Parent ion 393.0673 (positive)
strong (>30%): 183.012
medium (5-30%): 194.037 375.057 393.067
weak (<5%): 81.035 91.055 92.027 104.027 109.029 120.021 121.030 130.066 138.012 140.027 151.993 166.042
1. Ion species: [M+H]+
2. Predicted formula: C18H17ClN2O4S
3. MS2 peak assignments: 375.057 C18H16ClN2O3S+, 194.037 C10H9ClNO+, 183.012 C8H7O3S+
4. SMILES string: N(C(=O)c1ccccc1S(C)(=O)=O)C1CCN(c2ccccc2Cl)C1=O
5. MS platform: Bruker timsTOF Pro 2
6. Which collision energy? 20/40/60 eV combined
7. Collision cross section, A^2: 267.9
